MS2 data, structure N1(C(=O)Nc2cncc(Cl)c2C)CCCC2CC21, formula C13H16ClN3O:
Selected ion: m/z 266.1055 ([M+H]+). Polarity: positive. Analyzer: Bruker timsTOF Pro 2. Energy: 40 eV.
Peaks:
79.054:32 81.070:28 105.045:30 133.040:56 162.067:35 169.017:100 230.130:38
